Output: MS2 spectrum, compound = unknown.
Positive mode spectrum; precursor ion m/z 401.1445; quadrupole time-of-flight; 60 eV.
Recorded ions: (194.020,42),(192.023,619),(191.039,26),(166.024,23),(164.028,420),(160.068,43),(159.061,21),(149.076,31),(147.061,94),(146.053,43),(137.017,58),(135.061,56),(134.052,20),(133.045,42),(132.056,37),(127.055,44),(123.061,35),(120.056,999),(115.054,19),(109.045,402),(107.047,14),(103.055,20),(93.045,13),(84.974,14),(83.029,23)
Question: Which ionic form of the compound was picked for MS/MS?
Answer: [M+H]+
Question: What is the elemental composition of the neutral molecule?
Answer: C20H21FN4O2S
Question: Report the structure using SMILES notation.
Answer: Cn1cc(-c2nc(C(=O)NCC3(c4cccc(F)c4)CCOCC3)cs2)cn1
